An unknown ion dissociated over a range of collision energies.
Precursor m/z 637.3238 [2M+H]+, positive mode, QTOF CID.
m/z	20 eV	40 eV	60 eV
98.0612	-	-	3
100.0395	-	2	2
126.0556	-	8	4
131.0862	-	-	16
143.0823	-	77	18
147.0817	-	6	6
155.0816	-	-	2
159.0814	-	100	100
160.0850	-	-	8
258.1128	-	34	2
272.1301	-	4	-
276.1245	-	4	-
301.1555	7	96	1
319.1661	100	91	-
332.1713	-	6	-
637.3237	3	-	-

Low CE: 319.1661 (C17H23N2O4+) most intense. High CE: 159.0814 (C11H11O+) most intense.
FRAGMENTS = 319.1661 C17H23N2O4+; 301.1555 C17H21N2O3+; 258.1128 C15H16NO3+; 159.0814 C11H11O+; 143.0823 C6H11N2O2+; 131.0862 C10H11+
FORMULA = C17H22N2O4
SMILES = Cc1cccc(CC(CNC(=O)C2CC(=O)N(C)C2)C(=O)O)c1
